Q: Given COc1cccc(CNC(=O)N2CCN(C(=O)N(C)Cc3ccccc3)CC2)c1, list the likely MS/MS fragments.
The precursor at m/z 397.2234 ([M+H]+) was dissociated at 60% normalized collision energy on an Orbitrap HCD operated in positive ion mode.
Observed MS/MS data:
│ m/e │ intensity │ Ion │
│ 70.0649 │ 3 │ C4H8N+ │
│ 71.0601 │ 2 │ C3H7N2+ │
│ 85.0757 │ 6 │ C4H9N2+ │
│ 87.0914 │ 5 │ C4H11N2+ │
│ 91.0539 │ 100 │ C7H7+ │
│ 113.0707 │ 7 │ C5H9N2O+ │
│ 121.0645 │ 3 │ C8H9O+ │
│ 177.1386 │ 2 │ C11H17N2+ │
